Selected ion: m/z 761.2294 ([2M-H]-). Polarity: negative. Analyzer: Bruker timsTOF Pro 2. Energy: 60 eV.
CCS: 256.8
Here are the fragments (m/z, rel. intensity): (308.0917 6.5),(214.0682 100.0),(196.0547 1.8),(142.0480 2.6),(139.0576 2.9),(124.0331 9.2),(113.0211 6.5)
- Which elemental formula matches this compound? C19H18F3NO4
- Write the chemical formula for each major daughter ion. 214.0682 C10H10F2NO2-, 124.0331 C7H5FO-, 113.0211 C6H3F2-
- What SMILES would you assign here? COc1ccc(CC(=O)N(CCC(=O)O)Cc2ccc(F)c(F)c2)cc1F
